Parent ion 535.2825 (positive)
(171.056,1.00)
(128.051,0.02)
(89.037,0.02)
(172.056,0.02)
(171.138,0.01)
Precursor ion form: [2M+H]+. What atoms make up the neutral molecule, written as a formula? C16H17N3O. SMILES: O=C(c1ccccc1-n1cccn1)N1C2CCC1CC2. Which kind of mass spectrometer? Bruker timsTOF Pro 2. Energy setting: 60 eV. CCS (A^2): 219.6.
